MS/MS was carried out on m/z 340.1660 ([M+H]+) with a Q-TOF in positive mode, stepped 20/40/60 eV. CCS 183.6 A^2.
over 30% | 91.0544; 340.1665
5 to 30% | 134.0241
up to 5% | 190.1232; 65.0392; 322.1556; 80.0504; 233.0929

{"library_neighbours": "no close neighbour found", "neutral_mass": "339.1583", "formula": "C19H21N3O3", "diagnostic_ions": "91.0544 = benzyl/tropylium", "smiles": "Cc1oc(C#N)cc1C(=O)NCC1CC(O)CN1Cc1ccccc1"}
